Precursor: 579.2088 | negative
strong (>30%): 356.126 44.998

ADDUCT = [M+HCOO]-
FORMULA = C27H34O11
FRAGMENTS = 356.126 C20H20O6-; 44.998 CHO2-
CLASS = Lignans, neolignans and related compounds > Lignan glycosides
NP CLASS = Shikimates and Phenylpropanoids > Lignans > Furofuranoid lignans
NAME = Phillyrin
SMILES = COc1ccc(C2OCC3C(c4ccc(OC5OC(CO)C(O)C(O)C5O)c(OC)c4)OCC23)cc1OC
REPORTED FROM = Forsythia suspensa, Phillyrea latifolia and others
INSTRUMENT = Orbitrap ID-X
COLLISION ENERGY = 60% (normalized)
